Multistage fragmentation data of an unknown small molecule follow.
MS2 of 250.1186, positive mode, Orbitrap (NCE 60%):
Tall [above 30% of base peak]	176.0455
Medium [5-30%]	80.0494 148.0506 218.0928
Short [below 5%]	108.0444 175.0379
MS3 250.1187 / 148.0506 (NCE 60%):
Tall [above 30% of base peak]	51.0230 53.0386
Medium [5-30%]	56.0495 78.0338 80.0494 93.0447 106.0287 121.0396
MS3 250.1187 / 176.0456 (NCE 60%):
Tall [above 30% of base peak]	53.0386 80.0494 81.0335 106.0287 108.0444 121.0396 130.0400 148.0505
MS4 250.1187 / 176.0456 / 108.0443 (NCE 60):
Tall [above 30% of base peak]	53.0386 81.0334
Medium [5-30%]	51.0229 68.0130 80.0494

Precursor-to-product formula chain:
C12H16N3O3+, minus C5H10O2 gives C7H6N3O+
C12H16N3O3+, minus C4H10O gives C8H6N3O2+
Which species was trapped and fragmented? [M+H]+. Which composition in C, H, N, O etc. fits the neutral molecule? C12H15N3O3. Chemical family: 2-benzimidazolylcarbamic acid esters. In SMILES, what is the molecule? CCCOc1ccc2nc(NC(=O)OC)[nH]c2c1. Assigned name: Oxibendazole.
